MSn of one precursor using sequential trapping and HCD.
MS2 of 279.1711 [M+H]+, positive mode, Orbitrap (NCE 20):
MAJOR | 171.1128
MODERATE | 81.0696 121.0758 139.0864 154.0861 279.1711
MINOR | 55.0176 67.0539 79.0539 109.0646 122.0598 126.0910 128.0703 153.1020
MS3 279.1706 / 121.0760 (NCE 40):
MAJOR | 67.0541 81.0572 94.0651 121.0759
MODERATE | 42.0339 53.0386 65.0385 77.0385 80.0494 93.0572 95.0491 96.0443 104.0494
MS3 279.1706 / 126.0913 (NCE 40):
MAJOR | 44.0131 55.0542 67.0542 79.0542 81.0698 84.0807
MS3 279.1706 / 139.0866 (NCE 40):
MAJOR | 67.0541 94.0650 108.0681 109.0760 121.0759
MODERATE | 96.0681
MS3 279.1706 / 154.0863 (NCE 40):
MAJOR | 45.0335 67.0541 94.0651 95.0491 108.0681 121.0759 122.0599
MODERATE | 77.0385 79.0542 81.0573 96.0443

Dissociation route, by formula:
C15H23N2O3+, minus C8H14O3 gives C7H9N2+
C15H23N2O3+, minus C8H12O2 gives C7H11N2O+
1. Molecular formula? C15H22N2O3
2. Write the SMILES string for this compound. COCC1(c2noc(C3CC3C3CC3)n2)CCOCC1
